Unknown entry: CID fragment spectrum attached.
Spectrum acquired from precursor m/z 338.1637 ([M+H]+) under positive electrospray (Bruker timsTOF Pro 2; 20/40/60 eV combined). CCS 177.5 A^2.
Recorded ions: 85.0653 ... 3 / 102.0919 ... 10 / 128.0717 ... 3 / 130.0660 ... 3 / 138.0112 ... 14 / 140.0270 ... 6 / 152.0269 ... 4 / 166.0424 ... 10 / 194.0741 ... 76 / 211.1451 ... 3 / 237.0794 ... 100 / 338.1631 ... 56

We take [M+H]+, so the intact neutral weighs 338.1637 - 1.0073 = 337.1564 Da.
Got 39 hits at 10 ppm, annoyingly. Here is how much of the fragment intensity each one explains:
C17H24ClN3O2 +2.1 ppm, 100%
C16H24N3O3P +2.7 ppm, 100%
C18H19N5O2 +7.6 ppm, 100%
While C17H24ClN3O2 and C18H19N5O2 explain an equal share of the peaks, the assignment goes to C17H24ClN3O2 (+2.1 ppm, RDBE 7).
Fragment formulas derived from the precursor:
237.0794 C12H14ClN2O+, loss of C5H11NO
194.0741 C11H13ClN+, loss of C6H12N2O2
166.0424 C9H9ClN+, loss of C8H16N2O2
152.0269 C8H7ClN+, loss of C9H18N2O2
140.0270 C7H7ClN+, loss of C10H18N2O2
138.0112 C7H5ClN+, loss of C10H20N2O2
102.0919 C5H12NO+, loss of C12H13ClN2O
Structure: O=C(NC1CCCN(c2ccccc2Cl)C1)N1CCCC1CO (C17H24ClN3O2).
